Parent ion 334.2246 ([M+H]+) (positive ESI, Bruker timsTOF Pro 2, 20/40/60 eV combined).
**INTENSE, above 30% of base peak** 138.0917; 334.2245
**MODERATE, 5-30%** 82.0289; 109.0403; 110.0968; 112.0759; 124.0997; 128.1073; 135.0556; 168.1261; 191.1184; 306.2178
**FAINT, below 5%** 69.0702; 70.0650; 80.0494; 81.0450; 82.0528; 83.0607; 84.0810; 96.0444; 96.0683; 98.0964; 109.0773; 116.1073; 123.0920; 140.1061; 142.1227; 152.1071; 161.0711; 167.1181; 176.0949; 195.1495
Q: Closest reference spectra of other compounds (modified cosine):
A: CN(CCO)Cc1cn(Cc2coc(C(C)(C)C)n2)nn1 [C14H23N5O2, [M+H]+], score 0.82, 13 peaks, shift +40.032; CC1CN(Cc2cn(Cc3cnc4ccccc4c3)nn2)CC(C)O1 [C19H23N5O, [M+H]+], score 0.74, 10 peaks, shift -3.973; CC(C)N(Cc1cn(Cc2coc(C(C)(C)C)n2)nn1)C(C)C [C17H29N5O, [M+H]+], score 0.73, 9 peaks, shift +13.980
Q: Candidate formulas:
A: C15H32N3O3P (-2.4 ppm), C17H27N5O2 (+2.5 ppm), C14H31N5O2S (-7.6 ppm); 13 CHNOPSFCl formulas within 10 ppm
Q: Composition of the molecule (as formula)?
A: C17H27N5O2
Q: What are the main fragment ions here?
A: 138.0917 C8H12NO+, 128.1073 C7H14NO+, 112.0759 C6H10NO+, 110.0968 C7H12N+, 82.0289 C4H4NO+
Q: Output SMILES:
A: CC1CN(Cc2cn(Cc3coc(C(C)(C)C)n3)nn2)CC(C)O1
